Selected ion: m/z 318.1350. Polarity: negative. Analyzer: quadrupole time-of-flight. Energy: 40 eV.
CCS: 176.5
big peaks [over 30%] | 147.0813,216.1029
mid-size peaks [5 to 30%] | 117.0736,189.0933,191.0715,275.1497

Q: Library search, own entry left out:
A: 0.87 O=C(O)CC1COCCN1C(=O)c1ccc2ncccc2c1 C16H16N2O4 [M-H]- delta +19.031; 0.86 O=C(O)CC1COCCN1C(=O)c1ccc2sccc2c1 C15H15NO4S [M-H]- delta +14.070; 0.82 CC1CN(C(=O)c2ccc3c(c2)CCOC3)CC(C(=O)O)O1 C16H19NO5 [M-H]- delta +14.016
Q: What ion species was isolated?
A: [M-H]-
Q: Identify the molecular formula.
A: C17H21NO5
Q: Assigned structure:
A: O=C(O)CC1COCCN1C(=O)c1cccc(C2CCOC2)c1
